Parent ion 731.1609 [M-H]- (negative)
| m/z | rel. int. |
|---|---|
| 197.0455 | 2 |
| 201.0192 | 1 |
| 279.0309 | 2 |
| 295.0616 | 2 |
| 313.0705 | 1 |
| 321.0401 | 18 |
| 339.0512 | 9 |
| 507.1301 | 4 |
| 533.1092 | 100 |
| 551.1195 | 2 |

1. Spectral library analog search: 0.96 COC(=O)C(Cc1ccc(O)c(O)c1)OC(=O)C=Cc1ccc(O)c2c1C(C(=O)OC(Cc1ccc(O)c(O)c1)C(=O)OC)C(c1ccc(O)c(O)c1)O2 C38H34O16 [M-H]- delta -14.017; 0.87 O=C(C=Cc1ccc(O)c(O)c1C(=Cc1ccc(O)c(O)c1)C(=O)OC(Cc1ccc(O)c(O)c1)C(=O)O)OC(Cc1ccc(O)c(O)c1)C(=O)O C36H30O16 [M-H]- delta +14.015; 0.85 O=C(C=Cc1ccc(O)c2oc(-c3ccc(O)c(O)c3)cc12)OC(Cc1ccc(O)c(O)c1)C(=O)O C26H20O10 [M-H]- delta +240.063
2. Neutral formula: C37H32O16
3. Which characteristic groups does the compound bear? carboxylic acid, ester, phenol, methoxy, benzene ring
4. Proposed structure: O(C(=O)C1c2c(C=CC(=O)OC(Cc3ccc(O)c(O)c3)C(=O)O)ccc(O)c2OC1c1ccc(O)c(O)c1)C(Cc1ccc(O)c(O)c1)C(=O)OC
5. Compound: 9''-Methyl salvianolate B
6. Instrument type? Orbitrap ID-X
7. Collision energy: 20% (normalized)
